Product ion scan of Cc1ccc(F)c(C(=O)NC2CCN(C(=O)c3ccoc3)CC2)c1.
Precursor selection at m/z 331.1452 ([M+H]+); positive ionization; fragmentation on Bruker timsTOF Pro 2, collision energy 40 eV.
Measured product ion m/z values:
83.0299|2 95.0134|100 109.0454|13 124.0399|3 137.0403|87 178.0868|3
CCS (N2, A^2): 179.1
